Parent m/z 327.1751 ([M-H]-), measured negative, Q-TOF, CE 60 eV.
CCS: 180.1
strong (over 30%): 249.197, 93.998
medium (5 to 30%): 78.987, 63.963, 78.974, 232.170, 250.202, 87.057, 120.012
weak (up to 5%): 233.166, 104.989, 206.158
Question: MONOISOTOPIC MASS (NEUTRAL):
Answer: 328.1821
Question: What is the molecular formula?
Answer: C16H28N2O3S
Question: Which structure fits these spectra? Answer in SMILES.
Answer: CC(NS(C)(=O)=O)C(=O)NC(C)C12CC3CC(CC(C3)C1)C2
